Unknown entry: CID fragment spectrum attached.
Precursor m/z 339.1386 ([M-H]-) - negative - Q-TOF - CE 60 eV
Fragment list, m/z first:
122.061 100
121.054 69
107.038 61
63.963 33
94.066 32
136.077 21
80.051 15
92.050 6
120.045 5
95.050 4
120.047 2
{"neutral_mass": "340.1457", "formula": "C16H24N2O4S", "smiles": "C1CCCCC1CNC(=O)CS(=O)(=O)Cc1ccn(C)c(=O)c1"}
